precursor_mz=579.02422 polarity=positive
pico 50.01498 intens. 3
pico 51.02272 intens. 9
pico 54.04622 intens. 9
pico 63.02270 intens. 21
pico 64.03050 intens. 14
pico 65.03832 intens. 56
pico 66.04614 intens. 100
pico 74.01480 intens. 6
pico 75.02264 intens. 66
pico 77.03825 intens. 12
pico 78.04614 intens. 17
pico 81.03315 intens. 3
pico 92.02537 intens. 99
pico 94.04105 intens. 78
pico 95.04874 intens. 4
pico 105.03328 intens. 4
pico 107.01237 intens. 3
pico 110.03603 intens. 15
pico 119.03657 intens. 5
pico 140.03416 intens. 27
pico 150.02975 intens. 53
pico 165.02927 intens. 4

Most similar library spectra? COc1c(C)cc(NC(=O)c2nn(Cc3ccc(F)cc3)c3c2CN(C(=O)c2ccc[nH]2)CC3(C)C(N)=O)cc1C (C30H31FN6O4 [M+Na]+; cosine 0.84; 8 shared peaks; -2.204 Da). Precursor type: [M]+. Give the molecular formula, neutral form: C20H15N6O11S2+. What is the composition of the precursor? C20H15N6O11S2+. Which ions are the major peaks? 140.03416 C6H6NO3+, 78.04614 C6H6+, 75.02264 C6H3+. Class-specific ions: 77.03825 = phenyl. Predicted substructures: methoxy; nitro; sulfonic acid; benzene ring. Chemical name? WST-8. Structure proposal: [O-][N+](=O)c1ccc(-[n+]2nc(-c3ccc(S(=O)(=O)O)cc3S(=O)(=O)O)nn2-c2ccc([N+](=O)[O-])cc2)c(OC)c1. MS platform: Orbitrap ID-X. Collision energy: NCE 60%.
